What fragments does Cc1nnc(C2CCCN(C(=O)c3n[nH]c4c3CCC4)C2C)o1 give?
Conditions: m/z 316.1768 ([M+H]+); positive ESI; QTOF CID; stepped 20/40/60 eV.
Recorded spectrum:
DOMINANT (30-100%): m/z 135.056, 182.130, 316.177, 139.087
INTERMEDIATE (5-30%): m/z 165.103, 77.039
MINOR (0-5%): m/z 140.119
CCS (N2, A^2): 174.3
